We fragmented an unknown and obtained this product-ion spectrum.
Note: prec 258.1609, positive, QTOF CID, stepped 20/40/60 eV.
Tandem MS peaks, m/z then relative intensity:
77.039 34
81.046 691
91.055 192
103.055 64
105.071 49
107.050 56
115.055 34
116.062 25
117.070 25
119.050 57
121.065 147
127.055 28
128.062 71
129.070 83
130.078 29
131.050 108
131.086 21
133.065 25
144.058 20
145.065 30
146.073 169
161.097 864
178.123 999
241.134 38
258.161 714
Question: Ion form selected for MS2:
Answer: [M+H]+
Question: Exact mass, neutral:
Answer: 257.1528
Question: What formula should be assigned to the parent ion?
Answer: C15H20N3O+
Question: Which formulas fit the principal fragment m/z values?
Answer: 178.123 C11H16NO+; 161.097 C11H13O+; 121.065 C8H9O+; 91.055 C7H7+; 81.046 C4H5N2+
Question: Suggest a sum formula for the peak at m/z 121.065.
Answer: C8H9O+
Question: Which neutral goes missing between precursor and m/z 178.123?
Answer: C4H4N2
Question: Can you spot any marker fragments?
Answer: 91.055 = benzyl/tropylium
Question: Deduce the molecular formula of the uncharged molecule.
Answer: C15H19N3O
Question: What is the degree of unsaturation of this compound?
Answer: 8
Question: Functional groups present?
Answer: methoxy; tertiary amine; benzene ring; pyrrolidine; imidazole
Question: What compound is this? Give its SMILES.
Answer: COc1cccc(C2CCCN2Cc2c[nH]cn2)c1
